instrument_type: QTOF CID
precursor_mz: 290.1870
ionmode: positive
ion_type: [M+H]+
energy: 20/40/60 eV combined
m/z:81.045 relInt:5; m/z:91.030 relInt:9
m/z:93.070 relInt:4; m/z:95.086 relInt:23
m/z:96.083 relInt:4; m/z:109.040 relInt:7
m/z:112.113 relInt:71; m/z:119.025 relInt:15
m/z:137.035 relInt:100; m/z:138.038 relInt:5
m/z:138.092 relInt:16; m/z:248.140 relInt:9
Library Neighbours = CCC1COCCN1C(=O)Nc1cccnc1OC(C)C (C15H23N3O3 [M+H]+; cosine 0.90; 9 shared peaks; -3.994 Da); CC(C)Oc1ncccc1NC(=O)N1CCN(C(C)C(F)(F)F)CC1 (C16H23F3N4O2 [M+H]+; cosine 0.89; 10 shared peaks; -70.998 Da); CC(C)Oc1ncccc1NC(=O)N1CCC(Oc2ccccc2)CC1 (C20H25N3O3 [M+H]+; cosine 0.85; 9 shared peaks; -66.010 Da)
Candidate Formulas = C16H23N3O2 (+2.4 ppm), C14H28NO3P (-3.3 ppm), C15H28ClNO2 (-3.9 ppm), C11H24ClN7 (+5.4 ppm); 9 CHNOPSFCl formulas within 10 ppm
Formula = C16H23N3O2
Name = N-[2-(propan-2-yloxy)pyridin-3-yl]-5-azaspiro[2.5]octane-5-carboxamide
Smiles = CC(C)Oc1ncccc1NC(=O)N1CCCC2(CC2)C1
